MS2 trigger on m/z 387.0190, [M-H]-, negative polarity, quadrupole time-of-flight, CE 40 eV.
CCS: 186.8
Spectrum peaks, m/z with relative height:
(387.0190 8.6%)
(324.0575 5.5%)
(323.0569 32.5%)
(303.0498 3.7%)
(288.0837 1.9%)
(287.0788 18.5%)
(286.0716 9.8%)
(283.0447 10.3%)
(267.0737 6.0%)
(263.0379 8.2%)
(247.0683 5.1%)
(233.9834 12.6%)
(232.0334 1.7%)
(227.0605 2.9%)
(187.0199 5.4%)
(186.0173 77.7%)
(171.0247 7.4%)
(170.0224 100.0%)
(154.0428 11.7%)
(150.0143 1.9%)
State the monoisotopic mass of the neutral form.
388.0260
Precursor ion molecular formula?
C16H11ClF3N2O2S-
Can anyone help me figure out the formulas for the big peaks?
170.0224 C8H3F3N-, 154.0428 C8H9ClN-
Label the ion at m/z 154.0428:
C8H9ClN-
Which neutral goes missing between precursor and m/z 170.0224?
C8H8ClNO2S
Elemental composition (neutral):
C16H12ClF3N2O2S
How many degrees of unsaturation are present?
10
What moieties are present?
aniline nitrogen, nitrile, sulfonamide, benzene ring, trifluoromethyl, aryl chloride
Assigned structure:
Cc1cc(C)c(NS(=O)(=O)c2ccc(C#N)c(C(F)(F)F)c2)c(Cl)c1
